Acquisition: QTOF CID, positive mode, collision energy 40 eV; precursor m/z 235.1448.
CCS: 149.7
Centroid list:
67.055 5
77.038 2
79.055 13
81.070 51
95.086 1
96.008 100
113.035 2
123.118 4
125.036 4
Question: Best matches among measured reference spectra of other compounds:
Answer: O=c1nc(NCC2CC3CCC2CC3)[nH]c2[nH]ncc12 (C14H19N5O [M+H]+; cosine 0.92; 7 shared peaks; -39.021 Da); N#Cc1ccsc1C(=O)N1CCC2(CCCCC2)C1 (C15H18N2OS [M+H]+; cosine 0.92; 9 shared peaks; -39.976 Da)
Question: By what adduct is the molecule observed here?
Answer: [M+H-H2O]+
Question: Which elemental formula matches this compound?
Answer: C13H20N2O3
Question: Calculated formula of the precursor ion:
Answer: C13H19N2O2+
Question: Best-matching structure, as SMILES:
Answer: CC(O)(CNC(=O)c1ccon1)C1CCCCC1
